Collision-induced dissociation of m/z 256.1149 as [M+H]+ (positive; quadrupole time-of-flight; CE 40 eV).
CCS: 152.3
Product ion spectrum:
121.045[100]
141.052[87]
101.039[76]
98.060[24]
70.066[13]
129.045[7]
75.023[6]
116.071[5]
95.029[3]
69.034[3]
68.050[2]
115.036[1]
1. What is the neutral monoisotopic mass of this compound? 255.1071
2. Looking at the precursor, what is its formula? C13H16F2NO2+
3. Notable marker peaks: 70.066 = pyrrolinium (proline/pyrrolidine immonium)
4. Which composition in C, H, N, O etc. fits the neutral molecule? C13H15F2NO2
5. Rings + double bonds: 6
6. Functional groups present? carboxylic acid; tertiary amine; benzene ring; pyrrolidine; aryl fluoride
7. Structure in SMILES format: CC(c1cc(F)ccc1F)N1CCC(C(=O)O)C1
